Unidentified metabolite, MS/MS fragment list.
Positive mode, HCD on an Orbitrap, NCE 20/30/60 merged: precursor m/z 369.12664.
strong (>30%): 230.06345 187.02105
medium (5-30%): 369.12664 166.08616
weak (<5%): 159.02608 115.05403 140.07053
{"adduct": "[M+H]+", "formula": "C20H20N2O3S", "smiles": "COc1cc(C)n(CCNC(=O)c2ccc(-c3ccsc3)cc2)c(=O)c1"}
